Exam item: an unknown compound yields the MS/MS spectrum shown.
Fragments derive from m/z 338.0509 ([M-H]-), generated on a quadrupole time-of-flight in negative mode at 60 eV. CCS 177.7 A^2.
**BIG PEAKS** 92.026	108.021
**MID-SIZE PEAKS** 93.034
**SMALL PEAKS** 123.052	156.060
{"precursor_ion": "C15H13FNO5S-", "fragments": "93.034 C6H5O-, 92.026 C6H4O-", "formula": "C15H14FNO5S", "smiles": "Cc1ccc(F)c(NS(=O)(=O)c2ccc(OCC(=O)O)cc2)c1"}
